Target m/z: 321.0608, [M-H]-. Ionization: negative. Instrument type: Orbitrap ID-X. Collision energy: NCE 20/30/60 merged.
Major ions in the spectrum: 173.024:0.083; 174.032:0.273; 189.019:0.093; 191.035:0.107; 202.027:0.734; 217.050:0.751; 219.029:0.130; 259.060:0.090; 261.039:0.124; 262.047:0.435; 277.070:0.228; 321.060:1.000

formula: C15H14O8
smiles: COC(=O)c1c(O)c(O)cc2oc3c(c(=O)c12)COC(C)(O)C3
